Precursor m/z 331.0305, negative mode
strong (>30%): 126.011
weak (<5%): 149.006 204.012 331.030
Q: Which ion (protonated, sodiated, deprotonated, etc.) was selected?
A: [M-H]-
Q: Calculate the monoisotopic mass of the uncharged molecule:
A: 332.0386
Q: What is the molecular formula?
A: C16H13ClN2O2S
Q: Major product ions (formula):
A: 126.011 C6H5ClN-
Q: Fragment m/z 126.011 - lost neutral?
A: C10H7NO2S
Q: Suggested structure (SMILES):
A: O=C(NCc1cc(-c2ccco2)cs1)Nc1ccccc1Cl
Q: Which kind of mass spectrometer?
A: Orbitrap ID-X
Q: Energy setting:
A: NCE 20%
